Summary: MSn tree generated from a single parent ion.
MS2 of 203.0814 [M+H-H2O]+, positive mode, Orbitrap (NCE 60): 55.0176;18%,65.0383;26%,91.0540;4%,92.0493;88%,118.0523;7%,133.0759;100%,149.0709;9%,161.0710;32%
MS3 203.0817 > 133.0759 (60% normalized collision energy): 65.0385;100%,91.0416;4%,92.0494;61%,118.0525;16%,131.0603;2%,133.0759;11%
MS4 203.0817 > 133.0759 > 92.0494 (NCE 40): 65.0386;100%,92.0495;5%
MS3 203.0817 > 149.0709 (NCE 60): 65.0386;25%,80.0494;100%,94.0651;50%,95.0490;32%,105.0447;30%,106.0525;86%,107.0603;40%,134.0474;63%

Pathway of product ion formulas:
C11H11N2O2+ -(C3H2O2)-> C8H9N2+ -(C2H3N)-> C6H6N+
C11H11N2O2+ -(C3H2O)-> C8H9N2O+
Anyone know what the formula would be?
C11H12N2O3
Please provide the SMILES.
n1(C)c(=O)n(CCC(=O)O)c2ccccc21
